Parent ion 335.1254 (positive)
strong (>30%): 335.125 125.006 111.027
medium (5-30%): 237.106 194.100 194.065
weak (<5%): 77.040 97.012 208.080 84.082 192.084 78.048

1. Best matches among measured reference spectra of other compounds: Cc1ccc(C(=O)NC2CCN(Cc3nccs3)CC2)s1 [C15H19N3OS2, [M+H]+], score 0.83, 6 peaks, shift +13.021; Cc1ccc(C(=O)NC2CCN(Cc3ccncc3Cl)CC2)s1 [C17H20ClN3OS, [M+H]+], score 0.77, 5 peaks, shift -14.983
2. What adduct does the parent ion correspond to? [M+H]+
3. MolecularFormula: C17H22N2OS2
4. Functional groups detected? amide, tertiary amine, piperidine, thiophene
5. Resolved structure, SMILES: Cc1ccc(C(=O)NC2CCN(CCc3cccs3)CC2)s1
6. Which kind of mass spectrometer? Bruker timsTOF Pro 2
7. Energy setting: stepped 20/40/60 eV
8. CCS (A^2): 178.5
